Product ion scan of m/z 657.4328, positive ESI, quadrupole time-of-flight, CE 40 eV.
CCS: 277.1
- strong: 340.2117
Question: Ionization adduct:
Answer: [2M+Na]+
Question: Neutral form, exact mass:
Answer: 317.2216
Question: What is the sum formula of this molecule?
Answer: C17H27N5O
Question: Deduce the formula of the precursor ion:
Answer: C34H54N10NaO2+
Question: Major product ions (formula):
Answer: 340.2117 C17H27N5NaO+
